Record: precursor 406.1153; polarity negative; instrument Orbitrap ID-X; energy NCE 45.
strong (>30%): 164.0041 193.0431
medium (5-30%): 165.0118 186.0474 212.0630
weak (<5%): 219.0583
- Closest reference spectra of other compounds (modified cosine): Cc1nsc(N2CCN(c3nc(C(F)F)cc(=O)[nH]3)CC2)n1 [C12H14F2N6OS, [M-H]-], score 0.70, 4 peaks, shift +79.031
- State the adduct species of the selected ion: [M-H]-
- Calculate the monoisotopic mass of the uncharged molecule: 407.1228
- what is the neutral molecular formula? C18H19F2N5O2S
- Parent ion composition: C18H18F2N5O2S-
- Annotated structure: n1c(N2CCN(c3nc(C(F)F)cc(=O)[nH]3)CC2)sc2cccc(OCC)c12
